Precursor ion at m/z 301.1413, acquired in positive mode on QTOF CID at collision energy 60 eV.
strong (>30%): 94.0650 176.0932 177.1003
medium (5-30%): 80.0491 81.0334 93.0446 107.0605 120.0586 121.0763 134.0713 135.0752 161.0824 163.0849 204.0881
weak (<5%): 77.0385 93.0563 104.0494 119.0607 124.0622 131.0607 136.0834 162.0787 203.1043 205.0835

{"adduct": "[M+H]+", "formula": "C14H16N6O2", "smiles": "Cc1nc2nc(N)nn2c(C)c1CC(=O)NCc1ccco1"}
